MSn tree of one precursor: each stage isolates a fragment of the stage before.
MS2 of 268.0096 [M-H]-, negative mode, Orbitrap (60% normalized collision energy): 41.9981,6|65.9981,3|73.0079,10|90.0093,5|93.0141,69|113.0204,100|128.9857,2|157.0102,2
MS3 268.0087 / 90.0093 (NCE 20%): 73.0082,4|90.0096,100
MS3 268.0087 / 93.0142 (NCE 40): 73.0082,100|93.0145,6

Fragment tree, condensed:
C11H5ClF2N3O-, minus C7H5ClF2O gives C4N3-
C11H5ClF2N3O-, minus C5H3ClFN3O gives C6H2F-
Assigned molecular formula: C11H6ClF2N3O
Enter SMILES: O=C(Nc1cnc(Cl)nc1)c1ccc(F)c(F)c1
